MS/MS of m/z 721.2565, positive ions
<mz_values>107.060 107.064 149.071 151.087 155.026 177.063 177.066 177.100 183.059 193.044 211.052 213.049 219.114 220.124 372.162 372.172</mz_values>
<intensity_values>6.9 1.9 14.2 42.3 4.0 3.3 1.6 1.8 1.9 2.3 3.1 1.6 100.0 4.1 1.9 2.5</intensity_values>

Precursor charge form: [2M+H]+. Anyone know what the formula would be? C19H21ClN2O3. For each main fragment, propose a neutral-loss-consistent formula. 211.052 C11H12ClO2+; 155.026 C8H8ClO+; 151.087 C8H11N2O+; 149.071 C8H9N2O+; 107.060 C6H7N2+. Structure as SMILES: CC(=O)Nc1ccc(NC(=O)CCCOc2ccc(Cl)cc2C)cc1. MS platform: Bruker timsTOF Pro 2. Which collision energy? 60 eV. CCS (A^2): 257.5.
